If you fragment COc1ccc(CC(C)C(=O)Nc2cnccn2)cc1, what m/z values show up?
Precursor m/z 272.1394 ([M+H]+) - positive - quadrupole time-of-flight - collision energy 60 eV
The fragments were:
pk 121.0654 1000 C8H9O+; pk 96.0559 379 C4H6N3+; pk 91.0546 373 C7H7+; pk 77.0386 301 C6H5+; pk 78.0464 266 C6H6+; pk 79.0291 167 C4H3N2+; pk 106.0419 69 C5H4N3+; pk 69.0450 61;
pk 93.0701 23 C7H9+; pk 119.0495 22 C8H7O+
Collision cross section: 157.7
